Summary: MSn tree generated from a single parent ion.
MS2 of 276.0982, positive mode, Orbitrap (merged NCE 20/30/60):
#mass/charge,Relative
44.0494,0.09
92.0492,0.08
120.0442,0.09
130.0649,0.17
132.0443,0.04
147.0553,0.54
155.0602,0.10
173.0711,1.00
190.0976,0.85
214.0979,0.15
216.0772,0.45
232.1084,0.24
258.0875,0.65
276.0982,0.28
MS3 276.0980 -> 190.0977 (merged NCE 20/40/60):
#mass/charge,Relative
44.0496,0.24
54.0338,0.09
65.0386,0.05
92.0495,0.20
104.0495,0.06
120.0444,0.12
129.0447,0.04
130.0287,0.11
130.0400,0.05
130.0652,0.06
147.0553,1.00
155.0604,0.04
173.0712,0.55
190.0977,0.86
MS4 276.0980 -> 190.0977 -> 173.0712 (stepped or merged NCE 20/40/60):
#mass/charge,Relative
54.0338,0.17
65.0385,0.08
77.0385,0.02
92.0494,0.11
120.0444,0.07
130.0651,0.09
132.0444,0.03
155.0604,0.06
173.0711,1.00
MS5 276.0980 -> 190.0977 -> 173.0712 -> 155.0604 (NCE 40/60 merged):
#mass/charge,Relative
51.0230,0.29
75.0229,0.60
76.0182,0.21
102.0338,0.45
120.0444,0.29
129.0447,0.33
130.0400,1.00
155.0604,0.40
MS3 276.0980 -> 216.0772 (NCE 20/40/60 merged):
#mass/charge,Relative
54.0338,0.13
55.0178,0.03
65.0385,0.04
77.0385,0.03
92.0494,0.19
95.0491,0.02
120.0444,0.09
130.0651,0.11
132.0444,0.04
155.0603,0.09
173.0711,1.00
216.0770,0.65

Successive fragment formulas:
C13H14N3O4+ -(C3H2O3)-> C10H12N3O+ -(H3N)-> C10H9N2O+ -(H2O)-> C10H7N2+
C13H14N3O4+ -(C2H4O2)-> C11H10N3O2+
Anyone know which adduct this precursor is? [M+H]+
Proposed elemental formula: C13H13N3O4
Compound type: Organoheterocyclic compounds > Diazanaphthalenes > Benzodiazines
Molecular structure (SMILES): CC(NC(=O)CC(=O)O)c1nc(=O)c2ccccc2[nH]1
